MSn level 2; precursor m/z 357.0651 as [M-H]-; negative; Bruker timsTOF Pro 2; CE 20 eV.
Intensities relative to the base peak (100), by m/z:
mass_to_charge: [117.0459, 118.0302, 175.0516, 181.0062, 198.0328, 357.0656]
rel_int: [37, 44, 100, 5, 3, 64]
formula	C18H15ClN2O4
precursor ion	C18H14ClN2O4-
fragments	181.0062 C9H6ClO2-, 175.0516 C9H7N2O2-, 118.0302 C7H4NO-
smiles	N#Cc1ccc(OCC(=O)NC(CC(=O)O)c2ccccc2Cl)cc1
name	3-(2-chlorophenyl)-3-[2-(4-cyanophenoxy)acetamido]propanoic acid
